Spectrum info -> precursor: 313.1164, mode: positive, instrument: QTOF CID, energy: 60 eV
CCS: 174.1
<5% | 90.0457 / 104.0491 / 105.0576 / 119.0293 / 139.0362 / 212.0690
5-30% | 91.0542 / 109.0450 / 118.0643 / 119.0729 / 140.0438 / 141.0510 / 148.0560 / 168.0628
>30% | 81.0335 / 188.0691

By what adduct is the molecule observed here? [M+H]+
Formula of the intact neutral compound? C15H15F3N2O2
Assigned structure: c1(CNC(=O)CNc2cccc(CC(F)(F)F)c2)ccco1
